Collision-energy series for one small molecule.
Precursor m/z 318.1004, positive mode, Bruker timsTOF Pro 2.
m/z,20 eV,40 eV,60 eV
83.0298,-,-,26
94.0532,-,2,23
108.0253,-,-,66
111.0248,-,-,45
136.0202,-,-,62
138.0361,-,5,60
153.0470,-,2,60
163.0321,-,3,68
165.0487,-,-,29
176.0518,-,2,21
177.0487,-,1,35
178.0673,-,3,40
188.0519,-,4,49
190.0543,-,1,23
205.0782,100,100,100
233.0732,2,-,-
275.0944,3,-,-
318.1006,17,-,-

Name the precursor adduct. [M+H]+. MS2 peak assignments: 205.0782 C11H10FN2O+; 188.0519 C11H7FNO+; 178.0673 C10H9FNO+; 177.0487 C9H6FN2O+; 176.0518 C10H7FNO+; 165.0487 C8H6FN2O+; 163.0321 C8H4FN2O+; 153.0470 C7H6FN2O+. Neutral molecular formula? C14H12FN5O3. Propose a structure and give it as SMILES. NC(=O)c1noc(C2CCCN2c2nc3cc(F)ccc3o2)n1.
